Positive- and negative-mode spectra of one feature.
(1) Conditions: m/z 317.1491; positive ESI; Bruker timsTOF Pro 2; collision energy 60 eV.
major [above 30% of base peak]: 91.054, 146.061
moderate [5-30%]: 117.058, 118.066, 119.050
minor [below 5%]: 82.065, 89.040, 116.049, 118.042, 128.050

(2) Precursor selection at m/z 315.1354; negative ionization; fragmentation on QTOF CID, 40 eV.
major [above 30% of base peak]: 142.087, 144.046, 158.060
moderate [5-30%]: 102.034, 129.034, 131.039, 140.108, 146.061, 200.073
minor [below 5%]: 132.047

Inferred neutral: 316.1418 from 317.1491 as [M+H]+, 316.1427 from 315.1354 as [M-H]-
1. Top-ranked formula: C17H20N2O4
2. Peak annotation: from the [M-H]- precursor, 158.060 C10H8NO-; 146.061 C9H8NO-; 144.046 C9H6NO-; 142.087 C7H12NO2-; 131.039 C8H5NO-
3. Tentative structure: O=C(O)CC1CCN(C(=O)CN2Cc3ccccc3C2=O)CC1
